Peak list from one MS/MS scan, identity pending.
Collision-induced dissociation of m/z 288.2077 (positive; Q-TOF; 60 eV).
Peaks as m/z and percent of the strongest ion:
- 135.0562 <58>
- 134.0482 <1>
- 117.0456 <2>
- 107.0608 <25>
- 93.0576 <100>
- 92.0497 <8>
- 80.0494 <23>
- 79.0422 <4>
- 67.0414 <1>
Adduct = [M+H]+
Precursor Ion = C17H26N3O+
Fragments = 135.0562 C7H7N2O+; 107.0608 C6H7N2+; 93.0576 C6H7N+; 92.0497 C6H6N+; 80.0494 C5H6N+
Formula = C17H25N3O
Rdbe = 7
Groups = urea; pyridine
Smiles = C=CCN(CC1CCCCC1)C(=O)NCc1ccncc1
